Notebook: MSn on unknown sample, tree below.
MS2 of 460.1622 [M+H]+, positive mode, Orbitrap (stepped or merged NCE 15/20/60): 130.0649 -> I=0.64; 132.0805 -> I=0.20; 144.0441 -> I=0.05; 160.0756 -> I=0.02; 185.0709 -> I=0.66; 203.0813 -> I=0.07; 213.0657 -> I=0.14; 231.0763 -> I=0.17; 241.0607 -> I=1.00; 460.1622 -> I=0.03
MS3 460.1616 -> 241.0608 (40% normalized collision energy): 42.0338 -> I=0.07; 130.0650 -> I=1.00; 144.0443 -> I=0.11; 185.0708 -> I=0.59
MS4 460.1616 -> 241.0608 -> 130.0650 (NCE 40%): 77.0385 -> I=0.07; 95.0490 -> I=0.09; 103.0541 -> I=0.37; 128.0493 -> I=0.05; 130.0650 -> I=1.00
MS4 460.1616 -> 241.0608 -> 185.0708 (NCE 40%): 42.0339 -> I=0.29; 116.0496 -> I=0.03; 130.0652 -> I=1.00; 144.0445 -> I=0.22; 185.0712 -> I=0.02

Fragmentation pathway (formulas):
C24H22N5O5+ -(C11H13N3O2)-> C13H9N2O3+ -(C4HNO3)-> C9H8N+
C24H22N5O5+ -(C11H13N3O2)-> C13H9N2O3+ -(C2O2)-> C11H9N2O+
Which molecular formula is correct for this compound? C24H21N5O5. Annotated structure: CC1(c2cccc(CNC(=O)CN3C(=O)Cn4c(cc5ccccc54)C3=O)c2)NC(=O)NC1=O.
